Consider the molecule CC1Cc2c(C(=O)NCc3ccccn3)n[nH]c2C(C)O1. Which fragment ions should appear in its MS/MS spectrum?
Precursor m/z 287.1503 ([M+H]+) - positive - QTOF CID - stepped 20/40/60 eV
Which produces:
287.1512 | 100 (C15H19N4O2+) / 135.0563 | 60 (C7H7N2O+) / 269.1408 | 55 (C15H17N4O+) / 179.0824 | 54 (C9H11N2O2+) / 92.0507 | 23 (C6H6N+) / 109.0771 | 18 (C6H9N2+)
Collision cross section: 170.9
